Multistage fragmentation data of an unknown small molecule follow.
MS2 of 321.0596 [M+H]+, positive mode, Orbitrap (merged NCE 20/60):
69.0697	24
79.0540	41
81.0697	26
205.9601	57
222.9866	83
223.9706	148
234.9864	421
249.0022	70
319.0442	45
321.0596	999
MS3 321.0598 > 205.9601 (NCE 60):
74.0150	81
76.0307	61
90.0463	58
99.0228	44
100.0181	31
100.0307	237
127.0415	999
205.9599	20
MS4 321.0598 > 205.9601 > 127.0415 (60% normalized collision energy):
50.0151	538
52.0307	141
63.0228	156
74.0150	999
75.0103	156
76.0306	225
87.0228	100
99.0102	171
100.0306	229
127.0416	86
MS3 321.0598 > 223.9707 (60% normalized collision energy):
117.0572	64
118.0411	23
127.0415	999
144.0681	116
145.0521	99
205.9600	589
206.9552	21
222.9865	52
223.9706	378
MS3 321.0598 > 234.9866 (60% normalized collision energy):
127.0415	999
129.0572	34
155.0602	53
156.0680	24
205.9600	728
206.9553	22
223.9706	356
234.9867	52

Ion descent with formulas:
C15H18BrN2O+ -(C6H13NO)-> C9H5BrN+ -(Br)-> C9H5N+
C15H18BrN2O+ -(C5H10O)-> C10H8BrN2+
formula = C15H17BrN2O
smiles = OCC1CCN(c2ccc3ccc(Br)cc3n2)CC1
